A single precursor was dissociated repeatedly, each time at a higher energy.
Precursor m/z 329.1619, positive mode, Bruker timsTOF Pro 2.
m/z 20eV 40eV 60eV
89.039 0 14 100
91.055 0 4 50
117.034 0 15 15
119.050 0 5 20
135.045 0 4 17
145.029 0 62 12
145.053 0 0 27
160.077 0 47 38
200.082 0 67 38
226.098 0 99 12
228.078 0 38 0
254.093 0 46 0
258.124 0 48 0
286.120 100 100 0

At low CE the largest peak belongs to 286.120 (C15H16N3O3+); by high CE, 89.039 (C7H5+) is largest.
- What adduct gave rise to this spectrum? [M+H]+
- Which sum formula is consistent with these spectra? C17H20N4O3
- Which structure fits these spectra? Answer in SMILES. COCCn1ccc(NC(=O)C2CN(C)C(=O)c3ccccc32)n1
